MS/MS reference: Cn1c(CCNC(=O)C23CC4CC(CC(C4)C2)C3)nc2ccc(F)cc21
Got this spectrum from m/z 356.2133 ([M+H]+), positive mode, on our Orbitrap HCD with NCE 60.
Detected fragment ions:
peak_mz: 79.0539 93.0696 107.0852 132.0807 135.1167 138.0661 177.0823
RelativeIntensity: 0.03 0.05 0.04 0.02 0.60 0.04 1.00
